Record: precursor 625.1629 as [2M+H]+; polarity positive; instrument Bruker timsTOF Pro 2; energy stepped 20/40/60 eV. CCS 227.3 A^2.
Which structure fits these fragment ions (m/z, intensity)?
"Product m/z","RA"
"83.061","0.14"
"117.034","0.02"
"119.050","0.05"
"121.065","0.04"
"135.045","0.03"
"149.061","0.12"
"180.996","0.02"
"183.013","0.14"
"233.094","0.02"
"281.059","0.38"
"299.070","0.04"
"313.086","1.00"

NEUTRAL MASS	312.0780
FORMULA	C13H16N2O5S
RDBE	7
NAME	methyl 4-methyl-3-[(3-methyl-4-oxoimidazolidin-1-yl)sulfonyl]benzoate
SMILES	COC(=O)c1ccc(C)c(S(=O)(=O)N2CC(=O)N(C)C2)c1
